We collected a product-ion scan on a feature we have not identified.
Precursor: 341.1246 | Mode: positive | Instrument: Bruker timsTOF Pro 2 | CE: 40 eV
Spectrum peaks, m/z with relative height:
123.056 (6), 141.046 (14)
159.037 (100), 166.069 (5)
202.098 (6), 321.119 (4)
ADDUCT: [M+H]+
FORMULA: C15H18F2N4OS
RDBE: 8
SMILES: Cc1cnc(C2CCN(C(=O)c3cnn(C)c3C(F)F)CC2)s1
